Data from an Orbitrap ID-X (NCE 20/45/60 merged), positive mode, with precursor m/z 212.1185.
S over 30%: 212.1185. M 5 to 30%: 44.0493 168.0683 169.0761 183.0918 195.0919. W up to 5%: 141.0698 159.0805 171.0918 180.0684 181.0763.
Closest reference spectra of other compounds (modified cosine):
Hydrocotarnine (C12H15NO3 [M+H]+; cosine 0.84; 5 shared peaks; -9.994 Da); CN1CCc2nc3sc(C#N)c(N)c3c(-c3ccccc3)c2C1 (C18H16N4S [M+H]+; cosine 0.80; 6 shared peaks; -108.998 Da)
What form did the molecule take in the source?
[M+H]+
Candidate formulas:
C13H13N3 (+1.3 ppm), C10H14FN3O (-4.1 ppm), C5H17N5O2S (+4.4 ppm)
Which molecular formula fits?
C13H13N3
Precursor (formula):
C13H14N3+
Annotate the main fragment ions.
195.0919 C13H11N2+, 183.0918 C12H11N2+, 169.0761 C11H9N2+, 168.0683 C11H8N2+, 44.0493 C2H6N+
Neutral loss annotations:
H3N (ammonia) to 195.0919
Into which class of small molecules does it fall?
Benzazepines
Functional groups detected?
secondary amine, benzene ring, piperidine
Suggested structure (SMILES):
c12cc3nccnc3cc1C1CNCC2C1
Name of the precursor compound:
Varenicline
